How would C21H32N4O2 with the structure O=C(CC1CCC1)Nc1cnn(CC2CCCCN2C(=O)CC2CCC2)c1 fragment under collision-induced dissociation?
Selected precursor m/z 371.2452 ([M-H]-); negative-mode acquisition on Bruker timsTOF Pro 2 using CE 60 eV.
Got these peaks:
tall: 108.0204 [C4H2N3O-]
medium: 82.0418 [C3H4N3-] 105.0468 [C6H5N2-] 112.0772 [C6H10NO-] 178.0998 [C9H12N3O-] 190.1015
short: 177.0886
